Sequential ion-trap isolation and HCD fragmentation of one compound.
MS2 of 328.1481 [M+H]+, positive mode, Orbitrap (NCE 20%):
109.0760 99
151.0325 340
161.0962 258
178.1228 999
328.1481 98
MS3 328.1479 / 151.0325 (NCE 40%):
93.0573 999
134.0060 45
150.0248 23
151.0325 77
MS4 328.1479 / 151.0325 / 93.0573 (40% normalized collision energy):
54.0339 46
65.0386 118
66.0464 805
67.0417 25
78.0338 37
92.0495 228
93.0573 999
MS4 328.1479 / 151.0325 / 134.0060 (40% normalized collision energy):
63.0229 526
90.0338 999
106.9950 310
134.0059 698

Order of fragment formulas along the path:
C18H22N3OS+, minus C11H15NO gives C7H7N2S+, minus CNS gives C6H7N+
C18H22N3OS+, minus C11H15NO gives C7H7N2S+, minus H3N gives C7H4NS+
1. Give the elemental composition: C18H21N3OS
2. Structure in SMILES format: CC(C)(C)c1ccc(C(=O)NC(=S)Nc2ccc(N)cc2)cc1
3. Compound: Tenovin-3
